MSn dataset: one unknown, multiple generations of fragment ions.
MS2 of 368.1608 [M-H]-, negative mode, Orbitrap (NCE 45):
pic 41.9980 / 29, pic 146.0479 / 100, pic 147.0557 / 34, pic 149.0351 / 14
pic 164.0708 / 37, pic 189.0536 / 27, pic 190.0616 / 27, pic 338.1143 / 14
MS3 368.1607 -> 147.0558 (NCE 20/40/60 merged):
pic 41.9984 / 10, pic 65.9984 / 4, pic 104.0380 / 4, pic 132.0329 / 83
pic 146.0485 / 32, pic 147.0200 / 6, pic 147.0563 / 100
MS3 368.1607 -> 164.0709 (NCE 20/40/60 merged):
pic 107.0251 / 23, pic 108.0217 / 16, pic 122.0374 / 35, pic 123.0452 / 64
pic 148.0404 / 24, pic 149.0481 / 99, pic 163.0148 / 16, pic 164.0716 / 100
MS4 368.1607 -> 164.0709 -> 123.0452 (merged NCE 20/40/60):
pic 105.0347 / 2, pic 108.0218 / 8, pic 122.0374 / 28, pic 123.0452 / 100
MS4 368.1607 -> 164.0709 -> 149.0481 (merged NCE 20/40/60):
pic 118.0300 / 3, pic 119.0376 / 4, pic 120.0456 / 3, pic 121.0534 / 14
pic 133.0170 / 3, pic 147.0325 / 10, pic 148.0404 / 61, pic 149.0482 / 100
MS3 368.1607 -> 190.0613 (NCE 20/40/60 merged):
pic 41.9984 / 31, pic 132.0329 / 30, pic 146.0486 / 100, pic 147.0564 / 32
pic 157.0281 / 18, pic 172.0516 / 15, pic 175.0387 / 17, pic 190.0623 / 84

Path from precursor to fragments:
C20H22N3O4- -(C12H15NO3)-> C8H7N2O-
C20H22N3O4- -(C11H14O2)-> C9H8N3O2-
FORMULA: C20H23N3O4
NAME: N-[1-(4,5-dimethoxy-2-methylphenyl)ethyl]-3-methyl-2-oxo-2,3-dihydro-1H-1,3-benzodiazole-5-carboxamide
SMILES: COc1cc(C)c(C(C)NC(=O)c2ccc3[nH]c(=O)n(C)c3c2)cc1OC
